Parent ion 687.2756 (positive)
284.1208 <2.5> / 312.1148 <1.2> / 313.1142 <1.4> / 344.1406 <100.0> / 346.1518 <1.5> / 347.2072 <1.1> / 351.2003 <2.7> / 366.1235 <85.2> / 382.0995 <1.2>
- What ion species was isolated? [2M+H]+
- What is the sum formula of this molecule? C18H18FN3O3
- Which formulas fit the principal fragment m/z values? 344.1406 C18H19FN3O3+
- RDB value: 11
- Structure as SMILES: COCC(=O)N1CCCc2ccc(NC(=O)c3ncccc3F)cc21
- Compound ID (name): 3-fluoro-N-[1-(2-methoxyacetyl)-1,2,3,4-tetrahydroquinolin-7-yl]pyridine-2-carboxamide
- Which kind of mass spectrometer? Bruker timsTOF Pro 2
- Energy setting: 20 eV
- Collision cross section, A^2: 249.7
